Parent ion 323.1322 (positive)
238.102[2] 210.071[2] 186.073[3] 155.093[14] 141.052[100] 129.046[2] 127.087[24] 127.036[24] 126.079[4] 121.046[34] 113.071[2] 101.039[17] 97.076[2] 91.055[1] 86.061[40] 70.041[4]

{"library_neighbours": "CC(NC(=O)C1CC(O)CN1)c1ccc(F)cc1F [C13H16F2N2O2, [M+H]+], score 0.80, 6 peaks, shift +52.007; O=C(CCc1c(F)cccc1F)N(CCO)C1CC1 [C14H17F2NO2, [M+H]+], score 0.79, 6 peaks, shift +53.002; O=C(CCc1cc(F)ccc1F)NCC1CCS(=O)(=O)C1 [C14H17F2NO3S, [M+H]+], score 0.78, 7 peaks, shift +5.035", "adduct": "[M+H]+", "candidate_formulas": "C15H16F2N4O2 (+2.5 ppm), C9H18F4N4O4 (-4.6 ppm), C8H13F3N10O (+7.2 ppm), C18H23FS2 (+7.5 ppm); 49 CHNOPSFCl formulas within 10 ppm", "formula": "C15H16F2N4O2", "rdbe": "9", "smiles": "O=C(CCc1cc(F)ccc1F)NC1COCC1n1ccnn1", "instrument": "Bruker timsTOF Pro 2", "collision_energy": "40 eV", "ccs": "163.4"}
